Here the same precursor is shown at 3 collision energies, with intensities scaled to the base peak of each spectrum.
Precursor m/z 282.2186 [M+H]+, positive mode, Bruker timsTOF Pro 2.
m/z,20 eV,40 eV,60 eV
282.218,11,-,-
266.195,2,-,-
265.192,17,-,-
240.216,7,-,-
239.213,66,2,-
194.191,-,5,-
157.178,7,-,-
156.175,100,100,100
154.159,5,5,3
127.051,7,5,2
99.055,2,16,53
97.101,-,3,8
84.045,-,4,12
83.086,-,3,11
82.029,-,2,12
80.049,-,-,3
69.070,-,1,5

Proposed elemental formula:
C15H27N3O2
What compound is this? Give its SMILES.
CCC1(CC)CCCN(C(=O)C2(NC(N)=O)CC2)CC1
